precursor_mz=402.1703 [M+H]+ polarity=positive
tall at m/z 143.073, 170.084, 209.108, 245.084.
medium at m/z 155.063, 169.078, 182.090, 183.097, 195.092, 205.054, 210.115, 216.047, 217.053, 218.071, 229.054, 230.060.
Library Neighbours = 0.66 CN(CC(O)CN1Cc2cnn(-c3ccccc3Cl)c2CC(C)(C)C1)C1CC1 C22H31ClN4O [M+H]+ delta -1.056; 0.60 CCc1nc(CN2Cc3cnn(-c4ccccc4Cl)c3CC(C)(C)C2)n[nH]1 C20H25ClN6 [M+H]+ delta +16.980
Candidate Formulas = C23H25F2NOS (+1.3 ppm), C20H24ClN5O2 (+2.9 ppm), C14H26ClF6N3O (-9.6 ppm); 104 CHNOPSFCl formulas within 10 ppm
Formula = C20H24ClN5O2
Precursor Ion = C20H25ClN5O2+
Fragments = 245.084 C14H14ClN2+; 229.054 C13H10ClN2+; 217.053 C12H10ClN2+; 209.108 C14H13N2+; 205.054 C11H10ClN2+; 195.092 C13H11N2+; 170.084 C11H10N2+
Smiles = c1(Cl)ccccc1-n1ncc2c1CC(C)(C)CN(Cc1nc(COC)no1)C2
Instrument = Bruker timsTOF Pro 2
Collision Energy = 60 eV
Ccs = 196.1
